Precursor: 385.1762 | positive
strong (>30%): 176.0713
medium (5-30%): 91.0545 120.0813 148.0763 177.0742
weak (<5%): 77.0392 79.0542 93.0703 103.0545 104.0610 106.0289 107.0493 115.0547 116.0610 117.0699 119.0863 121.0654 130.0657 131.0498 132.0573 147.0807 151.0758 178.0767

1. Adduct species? [M+H]+
2. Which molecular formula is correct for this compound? C21H24N2O5
3. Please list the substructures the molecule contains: carboxylic acid; amide; methoxy; benzene ring; pyridine
4. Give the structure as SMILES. c1ccc(C(C)(CC(=O)O)NC(=O)c2cc3c([nH]c2=O)CCCC3)cc1OC
5. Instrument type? Bruker timsTOF Pro 2
6. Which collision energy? 60 eV
7. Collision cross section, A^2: 194.9
